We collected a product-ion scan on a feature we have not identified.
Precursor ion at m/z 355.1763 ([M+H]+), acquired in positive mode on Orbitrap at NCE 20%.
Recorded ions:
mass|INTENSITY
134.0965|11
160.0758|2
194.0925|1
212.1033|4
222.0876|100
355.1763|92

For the [M+H]+ case the neutral comes to 355.1763 - 1.0073 = 354.1690 Da.
25 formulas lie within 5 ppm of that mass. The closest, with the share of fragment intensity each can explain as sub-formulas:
C19H22N4O3 -0.5 ppm, 100%
C14H23ClN8O +1.9 ppm, 100%
C12H22N10OS -2.4 ppm, 99%
C16H23FN4O4 -3.7 ppm, 100%
Candidate C19H22N4O3 preferred (-0.5 ppm, RDBE 11); candidates such as C14H23ClN8O achieve the same coverage only with more heteroatom kinds.
Fragments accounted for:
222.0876 C10H12N3O3+, loss of C9H11N
134.0965 C9H12N+, loss of C10H11N3O3
Substructures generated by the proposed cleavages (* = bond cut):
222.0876 *C(=O)Cc1nc(=O)cc(N2CCOCC2)[nH]1
134.0965 *N1c2ccccc2CC1C
With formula C19H22N4O3, the structure that explains the spectrum is CC1Cc2ccccc2N1C(=O)Cc1nc(=O)cc(N2CCOCC2)[nH]1.
